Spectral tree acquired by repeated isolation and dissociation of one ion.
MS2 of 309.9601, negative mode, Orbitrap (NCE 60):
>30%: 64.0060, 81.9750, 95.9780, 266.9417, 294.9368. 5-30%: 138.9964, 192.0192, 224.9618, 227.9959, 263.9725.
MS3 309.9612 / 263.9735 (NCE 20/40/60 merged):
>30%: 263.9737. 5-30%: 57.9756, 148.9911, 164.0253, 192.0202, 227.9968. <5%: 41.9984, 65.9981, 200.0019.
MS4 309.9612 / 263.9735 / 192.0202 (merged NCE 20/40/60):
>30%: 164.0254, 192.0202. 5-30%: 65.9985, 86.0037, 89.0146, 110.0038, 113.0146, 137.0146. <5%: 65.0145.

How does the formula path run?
C12H6Cl2N3OS-, minus CH2S gives C11H4Cl2N3O-, minus Cl2H2 gives C11H2N3O-
Question: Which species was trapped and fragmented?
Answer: [M-H]-
Question: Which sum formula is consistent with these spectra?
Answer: C12H7Cl2N3OS
Question: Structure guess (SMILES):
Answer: CSc1nc(-c2ccc(Cl)cc2Cl)[nH]c(=O)c1C#N
